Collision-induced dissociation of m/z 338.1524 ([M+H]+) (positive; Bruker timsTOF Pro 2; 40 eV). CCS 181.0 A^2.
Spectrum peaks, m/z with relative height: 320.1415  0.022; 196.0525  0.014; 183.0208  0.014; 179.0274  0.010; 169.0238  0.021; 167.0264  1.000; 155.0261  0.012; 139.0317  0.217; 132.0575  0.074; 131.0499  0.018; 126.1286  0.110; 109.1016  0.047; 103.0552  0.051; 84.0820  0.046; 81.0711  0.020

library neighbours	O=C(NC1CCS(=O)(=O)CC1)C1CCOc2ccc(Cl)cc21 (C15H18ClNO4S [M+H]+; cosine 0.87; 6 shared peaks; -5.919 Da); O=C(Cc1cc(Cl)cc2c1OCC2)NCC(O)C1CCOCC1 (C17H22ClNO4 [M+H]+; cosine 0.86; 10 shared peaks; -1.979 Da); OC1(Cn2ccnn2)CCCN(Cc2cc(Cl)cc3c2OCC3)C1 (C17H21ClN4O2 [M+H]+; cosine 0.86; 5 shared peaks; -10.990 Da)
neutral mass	337.1445
candidate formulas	C18H24ClNO3 (+1.9 ppm), C13H25Cl2N5O (+4.5 ppm), C14H22F3N3OS (+4.6 ppm), C19H19N3O3 (+7.4 ppm), C13H22ClF2N5O (-8.8 ppm); 49 CHNOPSFCl formulas within 10 ppm
formula	C18H24ClNO3
precursor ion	C18H25ClNO3+
rdbe	7
groups	amide, alcohol, benzene ring, piperidine, aryl chloride
smiles	CCCC1(O)CCN(C(=O)C2CCOc3ccc(Cl)cc32)CC1
name	1-(6-chloro-3,4-dihydro-2H-1-benzopyran-4-carbonyl)-4-propylpiperidin-4-ol
